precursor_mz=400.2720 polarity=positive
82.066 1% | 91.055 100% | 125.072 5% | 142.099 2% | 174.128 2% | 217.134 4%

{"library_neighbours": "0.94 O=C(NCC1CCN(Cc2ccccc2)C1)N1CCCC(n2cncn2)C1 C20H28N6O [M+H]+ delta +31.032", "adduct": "[M+H]+", "formula": "C22H33N5O2", "precursor_ion": "C22H34N5O2+", "fragments": "217.134 C13H17N2O+; 125.072 C6H9N2O+; 91.055 C7H7+", "diagnostic_ions": "91.055 = benzyl/tropylium", "smiles": "CC(C)N1C(=O)NC2CN(C(=O)NC3CCCN(Cc4ccccc4)C3)CCC21", "instrument": "Bruker timsTOF Pro 2", "collision_energy": "60 eV", "ccs": "191.8"}
